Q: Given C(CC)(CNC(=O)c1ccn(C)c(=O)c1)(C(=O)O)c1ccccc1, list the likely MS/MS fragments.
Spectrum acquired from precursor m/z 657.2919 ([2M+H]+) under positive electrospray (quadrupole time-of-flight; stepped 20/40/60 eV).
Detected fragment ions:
# Strong (>30%)
329.150
# Medium (5-30%)
136.039 / 153.066 / 283.145
# Weak (<5%)
131.086 / 165.066
CCS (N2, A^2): 240.5
